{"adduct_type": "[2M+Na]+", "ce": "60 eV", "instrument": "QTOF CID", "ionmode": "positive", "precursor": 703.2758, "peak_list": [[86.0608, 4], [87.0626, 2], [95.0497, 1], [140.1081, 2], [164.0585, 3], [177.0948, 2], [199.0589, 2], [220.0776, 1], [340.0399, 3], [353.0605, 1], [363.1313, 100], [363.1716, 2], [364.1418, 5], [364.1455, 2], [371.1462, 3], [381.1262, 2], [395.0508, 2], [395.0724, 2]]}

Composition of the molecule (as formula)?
C19H20N2O4
Can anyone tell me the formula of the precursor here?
C38H40N4NaO8+
Annotated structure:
Cc1ccc(OCCC(=O)Nc2ccc3c(c2)oc(=O)n3C)cc1C
